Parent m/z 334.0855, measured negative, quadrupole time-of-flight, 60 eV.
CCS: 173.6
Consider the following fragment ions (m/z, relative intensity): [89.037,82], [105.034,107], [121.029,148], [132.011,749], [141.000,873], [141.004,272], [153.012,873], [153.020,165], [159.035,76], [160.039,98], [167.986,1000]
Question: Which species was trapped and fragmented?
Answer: [M-H]-
Question: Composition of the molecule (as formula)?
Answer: C17H18ClNO4
Question: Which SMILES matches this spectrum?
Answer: COc1cccc(COC(C)C(=O)Nc2ccc(O)c(Cl)c2)c1
Question: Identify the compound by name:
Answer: N-(3-chloro-4-hydroxyphenyl)-2-[(3-methoxyphenyl)methoxy]propanamide
